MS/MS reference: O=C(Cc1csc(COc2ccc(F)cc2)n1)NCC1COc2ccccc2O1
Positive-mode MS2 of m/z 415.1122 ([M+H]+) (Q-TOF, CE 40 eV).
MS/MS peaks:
Medium [5 to 30%]: 258.0586 [C14H12NO2S+]; 286.0774 [C15H14N2O2S+]
Strong [over 30%]: 111.0140 [C5H5NS+]; 119.0495 [C8H7O+]; 139.0090 [C6H5NOS+]; 148.0524 [C9H8O2+]; 149.0598 [C9H9O2+]; 166.0867 [C9H12NO2+]; 178.0867 [C10H12NO2+]; 222.0386 [C11H9FNOS+]; 275.0854 [C14H15N2O2S+]; 304.0879 [C15H16N2O3S+]
